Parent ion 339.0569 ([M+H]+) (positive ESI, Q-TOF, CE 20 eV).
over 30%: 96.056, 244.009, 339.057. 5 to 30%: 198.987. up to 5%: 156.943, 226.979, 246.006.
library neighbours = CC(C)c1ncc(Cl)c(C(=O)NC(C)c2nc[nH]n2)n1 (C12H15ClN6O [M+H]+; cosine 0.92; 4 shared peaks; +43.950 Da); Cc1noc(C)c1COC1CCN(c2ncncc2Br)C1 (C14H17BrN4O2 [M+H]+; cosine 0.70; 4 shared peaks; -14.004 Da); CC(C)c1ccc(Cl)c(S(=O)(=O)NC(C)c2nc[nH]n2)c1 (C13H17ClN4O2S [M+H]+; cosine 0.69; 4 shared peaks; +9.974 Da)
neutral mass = 338.0491
formula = C12H15BrN6O
smiles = CC(C)c1ncc(Br)c(C(=O)NC(C)c2nc[nH]n2)n1
